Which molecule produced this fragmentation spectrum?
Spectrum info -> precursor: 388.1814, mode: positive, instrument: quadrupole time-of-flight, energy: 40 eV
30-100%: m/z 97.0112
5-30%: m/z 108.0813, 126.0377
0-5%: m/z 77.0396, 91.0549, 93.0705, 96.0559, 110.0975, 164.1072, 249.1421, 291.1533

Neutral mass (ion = [M+H]+): 388.1814 - 1.0073 = 387.1741 Da.
Mass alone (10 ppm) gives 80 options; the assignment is C19H25N5O2S, error +3.2 ppm, RDBE 10.
Annotated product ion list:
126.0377 C6H8NS+, loss of C13H18N4O2
108.0813 C7H10N+, loss of C12H16N4O2S
97.0112 C5H5S+, loss of C14H21N5O2
Solution: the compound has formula C19H25N5O2S and SMILES CC(=O)N(Cc1ccsc1)C1CC12CCN(C(=O)C(C)n1cncn1)CC2.
